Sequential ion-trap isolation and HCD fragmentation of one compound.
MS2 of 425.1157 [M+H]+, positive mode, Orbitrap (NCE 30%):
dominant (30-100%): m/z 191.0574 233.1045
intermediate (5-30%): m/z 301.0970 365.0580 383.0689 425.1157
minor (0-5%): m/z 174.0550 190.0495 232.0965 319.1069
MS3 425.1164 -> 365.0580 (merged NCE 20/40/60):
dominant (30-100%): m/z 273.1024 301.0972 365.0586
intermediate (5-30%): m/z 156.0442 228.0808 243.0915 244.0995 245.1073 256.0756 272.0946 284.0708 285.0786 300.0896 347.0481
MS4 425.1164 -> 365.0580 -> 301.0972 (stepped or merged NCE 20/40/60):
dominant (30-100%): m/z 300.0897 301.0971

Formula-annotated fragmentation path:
C22H21N2O5S+ -(C3H8O)-> C19H13N2O4S+
formula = C22H20N2O5S
smiles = n1cccc2cccc(S(=O)(=O)Nc3ccc4oc(C)c(C(=O)OC(C)C)c4c3)c12
